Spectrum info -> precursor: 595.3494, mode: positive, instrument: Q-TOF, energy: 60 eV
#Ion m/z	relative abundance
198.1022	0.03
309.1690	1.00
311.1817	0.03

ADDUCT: [2M+Na]+
FORMULA: C16H22N4O
SMILES: Cn1nc(CCNC(=O)NC2CCCC2)c2ccccc21
